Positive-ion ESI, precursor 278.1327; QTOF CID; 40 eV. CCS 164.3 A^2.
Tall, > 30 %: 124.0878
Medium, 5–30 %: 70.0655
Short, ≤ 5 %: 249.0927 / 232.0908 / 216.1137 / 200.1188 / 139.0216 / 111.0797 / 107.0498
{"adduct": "[M+H]+", "formula": "C14H19N3OS", "smiles": "CCSc1ccccc1OCc1nnc(CC)n1C"}
